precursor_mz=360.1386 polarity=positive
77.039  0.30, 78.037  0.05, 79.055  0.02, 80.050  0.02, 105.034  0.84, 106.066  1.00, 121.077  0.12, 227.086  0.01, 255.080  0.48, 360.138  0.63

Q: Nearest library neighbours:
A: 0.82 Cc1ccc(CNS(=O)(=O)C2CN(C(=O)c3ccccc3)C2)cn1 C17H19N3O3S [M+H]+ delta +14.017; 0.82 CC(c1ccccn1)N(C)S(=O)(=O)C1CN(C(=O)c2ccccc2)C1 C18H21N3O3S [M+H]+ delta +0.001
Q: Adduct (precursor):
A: [M+H]+
Q: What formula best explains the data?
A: C18H21N3O3S
Q: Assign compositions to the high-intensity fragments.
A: 255.080 C11H15N2O3S+, 106.066 C7H8N+, 105.034 C7H5O+
Q: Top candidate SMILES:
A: CC(c1cccnc1)N(C)S(=O)(=O)C1CN(C(=O)c2ccccc2)C1
Q: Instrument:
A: Bruker timsTOF Pro 2
Q: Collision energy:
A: 20/40/60 eV combined
Q: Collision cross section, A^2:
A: 176.6
